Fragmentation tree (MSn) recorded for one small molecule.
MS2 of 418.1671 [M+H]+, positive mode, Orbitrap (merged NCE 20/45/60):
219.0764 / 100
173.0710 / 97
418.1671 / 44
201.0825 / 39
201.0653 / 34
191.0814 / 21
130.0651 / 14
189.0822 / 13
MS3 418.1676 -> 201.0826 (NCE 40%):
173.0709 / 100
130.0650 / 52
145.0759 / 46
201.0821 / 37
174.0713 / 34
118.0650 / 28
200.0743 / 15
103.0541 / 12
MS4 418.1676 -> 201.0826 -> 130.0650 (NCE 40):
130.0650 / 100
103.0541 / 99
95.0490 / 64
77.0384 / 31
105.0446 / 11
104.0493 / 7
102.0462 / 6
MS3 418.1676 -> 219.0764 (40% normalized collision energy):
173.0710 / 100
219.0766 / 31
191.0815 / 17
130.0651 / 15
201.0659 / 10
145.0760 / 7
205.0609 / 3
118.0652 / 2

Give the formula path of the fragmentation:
C23H21FN5O2+ -(C11H11N3O2)-> C12H10FN2+ -(C3H2FN)-> C9H8N+
1. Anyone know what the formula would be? C23H20FN5O2
2. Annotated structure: c12c(ncn1-c1ccc(F)cc1)CN(C(=O)c1cccc(-n3c(C)c[nH]c3=O)c1)CC2
